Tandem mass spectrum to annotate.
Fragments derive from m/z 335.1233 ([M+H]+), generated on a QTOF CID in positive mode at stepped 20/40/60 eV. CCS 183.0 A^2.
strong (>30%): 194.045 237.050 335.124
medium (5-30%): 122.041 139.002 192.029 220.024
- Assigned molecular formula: C17H19FN2O2S
- Annotated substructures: amide; alcohol; benzene ring; thiazole; aryl fluoride
- Which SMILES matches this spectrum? Cc1nc(-c2ccc(F)cc2)sc1C(=O)NC1(CO)CCCC1
- Exam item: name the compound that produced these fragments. 2-(4-fluorophenyl)-N-[1-(hydroxymethyl)cyclopentyl]-4-methyl-1,3-thiazole-5-carboxamide
